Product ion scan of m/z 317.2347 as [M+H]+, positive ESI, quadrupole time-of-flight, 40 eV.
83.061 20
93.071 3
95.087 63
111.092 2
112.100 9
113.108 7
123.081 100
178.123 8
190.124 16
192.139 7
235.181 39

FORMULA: C18H28N4O
PRECURSOR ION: C18H29N4O+
FRAGMENTS: 235.181 C14H23N2O+, 190.124 C12H16NO+, 123.081 C8H11O+, 95.087 C7H11+, 83.061 C4H7N2+
SMILES: C1CCCCC=C1C(=O)N1CCN(CC)C(c2nccn2C)C1
NAME: 4-(cyclohept-1-ene-1-carbonyl)-1-ethyl-2-(1-methyl-1H-imidazol-2-yl)piperazine
